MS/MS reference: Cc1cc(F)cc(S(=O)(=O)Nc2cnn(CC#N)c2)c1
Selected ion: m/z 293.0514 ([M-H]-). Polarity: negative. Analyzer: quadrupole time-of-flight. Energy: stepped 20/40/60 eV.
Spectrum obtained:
dominant	173.0078 [C7H6FO2S-] 253.0329 [C10H8FN3O2S-] 109.0464 [C7H6F-] 293.0517 [C12H10FN4O2S-]
intermediate	89.0405 125.0412
minor	266.0398 [C11H9FN3O2S-]
CCS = 164.0
